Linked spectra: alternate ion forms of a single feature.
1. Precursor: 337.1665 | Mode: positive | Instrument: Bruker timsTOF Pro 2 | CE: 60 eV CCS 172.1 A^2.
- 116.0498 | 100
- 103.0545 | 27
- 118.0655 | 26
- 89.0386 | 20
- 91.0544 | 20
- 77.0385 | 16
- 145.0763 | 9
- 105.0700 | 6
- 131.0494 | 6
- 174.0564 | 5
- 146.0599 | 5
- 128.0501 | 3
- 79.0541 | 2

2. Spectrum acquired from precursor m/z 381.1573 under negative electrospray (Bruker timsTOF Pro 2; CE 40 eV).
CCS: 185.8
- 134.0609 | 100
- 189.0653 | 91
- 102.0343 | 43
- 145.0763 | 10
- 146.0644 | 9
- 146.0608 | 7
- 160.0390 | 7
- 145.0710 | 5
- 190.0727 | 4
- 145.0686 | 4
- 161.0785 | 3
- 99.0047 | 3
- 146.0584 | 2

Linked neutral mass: 336.1592 from 337.1665 as [M+H]+; 336.1591 from 381.1573 as [M+HCOO]-
Formula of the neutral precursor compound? C19H20N4O2. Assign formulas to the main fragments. from the [M+H]+ precursor, 118.0655 C8H8N+; 116.0498 C8H6N+; 103.0545 C8H7+; 91.0544 C7H7+; 89.0386 C7H5+. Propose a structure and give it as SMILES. CN(Cc1cccc(C#N)c1)C(=O)NCCc1cccc(C(N)=O)c1. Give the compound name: 3-[2-({[(3-cyanophenyl)methyl](methyl)carbamoyl}amino)ethyl]benzamide.
